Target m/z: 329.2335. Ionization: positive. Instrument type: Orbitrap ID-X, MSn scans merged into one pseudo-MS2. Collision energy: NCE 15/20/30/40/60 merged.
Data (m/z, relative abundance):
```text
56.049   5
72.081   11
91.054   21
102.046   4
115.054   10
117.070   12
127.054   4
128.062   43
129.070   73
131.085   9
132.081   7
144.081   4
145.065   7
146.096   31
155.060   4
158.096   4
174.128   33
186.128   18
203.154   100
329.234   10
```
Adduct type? [M+H]+. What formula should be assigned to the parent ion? C19H29N4O+. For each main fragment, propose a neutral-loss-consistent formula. 203.154 C13H19N2+, 174.128 C12H16N+, 146.096 C10H12N+, 129.070 C10H9+, 128.062 C10H8+. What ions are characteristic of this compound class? 91.054 = benzyl/tropylium. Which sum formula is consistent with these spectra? C19H28N4O. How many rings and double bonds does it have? 8. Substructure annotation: primary amine; tertiary amine; benzene ring; pyrrolidine. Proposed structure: CC(c1nc(C(C)(C)C)no1)N1CC(CN)C(c2ccccc2)C1.
